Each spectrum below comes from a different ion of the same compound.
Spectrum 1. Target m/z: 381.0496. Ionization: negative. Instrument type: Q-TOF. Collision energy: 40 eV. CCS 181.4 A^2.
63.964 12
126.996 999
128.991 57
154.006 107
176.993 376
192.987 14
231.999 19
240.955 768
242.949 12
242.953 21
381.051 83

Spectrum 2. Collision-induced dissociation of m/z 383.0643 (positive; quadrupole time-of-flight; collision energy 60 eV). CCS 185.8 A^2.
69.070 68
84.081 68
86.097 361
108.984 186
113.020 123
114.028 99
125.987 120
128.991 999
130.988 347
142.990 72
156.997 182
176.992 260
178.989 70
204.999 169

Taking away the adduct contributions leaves 382.0569 from 381.0496 as [M-H]-; 382.0570 from 383.0643 as [M+H]+.
Formula	C14H17ClF2N2O4S
Fragments	from the [M-H]- precursor, 240.955 C7H4ClF2O3S-; 176.993 C7H4ClF2O-; 126.996 C6H4ClO-
Smiles	O=C(CNS(=O)(=O)c1ccc(OC(F)F)c(Cl)c1)N1CCCCC1
Name	3-chloro-4-(difluoromethoxy)-N-[2-oxo-2-(piperidin-1-yl)ethyl]benzene-1-sulfonamide
